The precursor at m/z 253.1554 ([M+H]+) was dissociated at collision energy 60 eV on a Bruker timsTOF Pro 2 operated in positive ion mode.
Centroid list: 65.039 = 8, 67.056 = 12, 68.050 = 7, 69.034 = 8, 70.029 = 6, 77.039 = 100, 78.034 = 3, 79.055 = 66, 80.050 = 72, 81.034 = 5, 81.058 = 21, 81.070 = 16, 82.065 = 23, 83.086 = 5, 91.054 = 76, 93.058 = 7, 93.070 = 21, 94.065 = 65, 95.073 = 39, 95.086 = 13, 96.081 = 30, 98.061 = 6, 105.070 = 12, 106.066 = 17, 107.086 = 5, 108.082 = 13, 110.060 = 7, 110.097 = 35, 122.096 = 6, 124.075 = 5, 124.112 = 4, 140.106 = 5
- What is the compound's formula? C13H20N2O3
- Best-matching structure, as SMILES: CC1(C)CN(C(=O)C(=O)NC2CC2)C2COCC21
- Assigned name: rac-2-[(3aR,6aS)-3,3-dimethyl-hexahydro-1H-furo[3,4-b]pyrrol-1-yl]-N-cyclopropyl-2-oxoacetamide
